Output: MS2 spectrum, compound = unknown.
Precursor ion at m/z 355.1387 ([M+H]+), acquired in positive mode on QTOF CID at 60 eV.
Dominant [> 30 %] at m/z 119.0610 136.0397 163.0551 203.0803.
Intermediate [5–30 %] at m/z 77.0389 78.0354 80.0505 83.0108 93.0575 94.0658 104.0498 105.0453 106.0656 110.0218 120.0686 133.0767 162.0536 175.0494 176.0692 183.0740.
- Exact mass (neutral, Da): 354.1304
- Write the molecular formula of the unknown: C16H17F3N4O2
- What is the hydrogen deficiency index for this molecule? 9
- Give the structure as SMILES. COc1ncccc1C(=O)NC1CCCc2cn(CC(F)(F)F)nc21
- What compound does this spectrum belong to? 2-methoxy-N-[2-(2,2,2-trifluoroethyl)-4,5,6,7-tetrahydro-2H-indazol-7-yl]pyridine-3-carboxamide
